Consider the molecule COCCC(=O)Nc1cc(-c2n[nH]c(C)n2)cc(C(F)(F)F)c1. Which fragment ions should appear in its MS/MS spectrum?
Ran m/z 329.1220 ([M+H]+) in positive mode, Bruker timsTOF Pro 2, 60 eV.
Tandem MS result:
MZ,Abundance
226.060,100
185.033,87
165.027,66
158.022,47
221.064,46
243.086,44
223.079,43
187.049,36
160.037,35
186.041,30
151.036,25
182.053,24
138.015,18
173.031,17
166.025,16
162.047,16
